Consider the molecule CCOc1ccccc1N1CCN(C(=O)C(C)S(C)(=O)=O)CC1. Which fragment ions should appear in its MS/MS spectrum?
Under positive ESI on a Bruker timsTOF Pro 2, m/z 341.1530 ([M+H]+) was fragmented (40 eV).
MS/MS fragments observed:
DOMINANT	148.076 [C9H10NO+]; 150.092 [C9H12NO+]; 163.100 [C10H13NO+]; 164.108 [C10H14NO+]
INTERMEDIATE	97.089 [C6H11N+]; 120.045 [C7H6NO+]; 122.060 [C7H8NO+]; 125.084 [C7H11NO+]; 134.060 [C8H8NO+]; 135.069 [C8H9NO+]; 136.075 [C8H10NO+]; 146.035; 190.087 [C11H12NO2+]; 206.142 [C12H18N2O+]; 207.148 [C12H19N2O+]
CCS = 176.7
